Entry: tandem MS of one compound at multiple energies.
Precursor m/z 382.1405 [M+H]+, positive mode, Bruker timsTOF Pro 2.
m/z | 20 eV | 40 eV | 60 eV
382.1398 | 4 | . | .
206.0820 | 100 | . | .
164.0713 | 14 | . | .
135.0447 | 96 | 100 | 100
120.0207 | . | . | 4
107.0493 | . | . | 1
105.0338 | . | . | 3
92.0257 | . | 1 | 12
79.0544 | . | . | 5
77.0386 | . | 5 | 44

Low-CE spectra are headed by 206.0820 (C11H12NO3+); high-CE spectra are headed by 135.0447 (C8H7O2+).
1. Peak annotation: 206.0820 C11H12NO3+, 164.0713 C9H10NO2+, 135.0447 C8H7O2+, 77.0386 C6H5+
2. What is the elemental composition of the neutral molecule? C20H19N3O5
3. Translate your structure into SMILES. COc1ccccc1C(=O)NCCC(=O)Nc1ccc2c(c1)C(=O)N(C)C2=O
